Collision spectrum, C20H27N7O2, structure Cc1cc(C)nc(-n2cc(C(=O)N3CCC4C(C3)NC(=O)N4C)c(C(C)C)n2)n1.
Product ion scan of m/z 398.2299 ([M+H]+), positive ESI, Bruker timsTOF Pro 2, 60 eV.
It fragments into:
# LARGE [>30%]
107.0615 [C6H7N2+] 172.0990 175.0998 [C9H11N4+] 215.1300 [C12H15N4+] 243.1247 [C13H15N4O+]
# MEDIUM [5-30%]
82.0664 [C5H8N+] 134.0727 [C7H8N3+] 146.0860 147.0919 188.1196 [C11H14N3+] 198.1039 [C12H12N3+] 199.0996 [C11H11N4+]
CCS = 198.0
